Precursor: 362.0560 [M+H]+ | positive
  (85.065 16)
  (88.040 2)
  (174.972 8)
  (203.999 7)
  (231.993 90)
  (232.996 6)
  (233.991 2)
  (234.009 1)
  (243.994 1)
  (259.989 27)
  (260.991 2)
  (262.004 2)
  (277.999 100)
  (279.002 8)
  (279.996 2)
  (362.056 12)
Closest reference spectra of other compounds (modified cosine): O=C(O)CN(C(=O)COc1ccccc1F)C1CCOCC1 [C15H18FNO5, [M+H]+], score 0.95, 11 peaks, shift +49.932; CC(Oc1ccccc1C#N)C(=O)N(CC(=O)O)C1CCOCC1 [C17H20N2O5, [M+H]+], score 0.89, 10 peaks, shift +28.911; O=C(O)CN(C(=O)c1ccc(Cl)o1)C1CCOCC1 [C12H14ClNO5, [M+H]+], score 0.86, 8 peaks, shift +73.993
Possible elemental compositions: C15H17Cl2NO5 (+1.0 ppm), C19H11ClF3NO (+1.7 ppm), C13H16ClN3O5S (-3.3 ppm), C17H13F2N3S2 (-8.8 ppm), C11H7N9O6 (-8.9 ppm); 132 CHNOPSFCl formulas within 10 ppm
Q: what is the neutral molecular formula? C15H17Cl2NO5
Major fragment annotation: 277.999 C10H10Cl2NO4+; 259.989 C10H8Cl2NO3+; 231.993 C9H8Cl2NO2+; 174.972 C7H5Cl2O+; 85.065 C5H9O+
Fragment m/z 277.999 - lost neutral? C5H8O
Molecule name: 2-[2-(2,4-dichlorophenoxy)-N-(oxan-4-yl)acetamido]acetic acid
SMILES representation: O=C(O)CN(C(=O)COc1ccc(Cl)cc1Cl)C1CCOCC1
MS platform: Bruker timsTOF Pro 2
CE: 20 eV
Collision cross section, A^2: 182.6
